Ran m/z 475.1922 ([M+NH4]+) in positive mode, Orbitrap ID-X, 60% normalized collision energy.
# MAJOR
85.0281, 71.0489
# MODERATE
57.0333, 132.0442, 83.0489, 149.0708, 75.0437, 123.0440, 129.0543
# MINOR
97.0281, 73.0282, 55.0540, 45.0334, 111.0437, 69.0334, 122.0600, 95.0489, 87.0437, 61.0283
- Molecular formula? C20H27NO11
- In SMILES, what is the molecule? CC1OC(OC2C(OC(C#N)c3ccc(O)cc3)OC(CO)C(O)C2O)C(O)C(O)C1O
